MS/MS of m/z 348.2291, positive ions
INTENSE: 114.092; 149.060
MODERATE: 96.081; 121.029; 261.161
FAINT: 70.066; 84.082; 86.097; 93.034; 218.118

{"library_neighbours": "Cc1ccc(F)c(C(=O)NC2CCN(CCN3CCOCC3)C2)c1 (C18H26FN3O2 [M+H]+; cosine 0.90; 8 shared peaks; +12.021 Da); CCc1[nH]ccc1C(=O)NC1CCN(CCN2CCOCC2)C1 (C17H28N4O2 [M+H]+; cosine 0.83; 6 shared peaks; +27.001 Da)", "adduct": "[M+H]+", "formula": "C19H29N3O3", "smiles": "CCOc1ccc(C(=O)NC2CCN(CCN3CCOCC3)C2)cc1", "instrument": "Bruker timsTOF Pro 2", "collision_energy": "40 eV", "ccs": "189.2"}
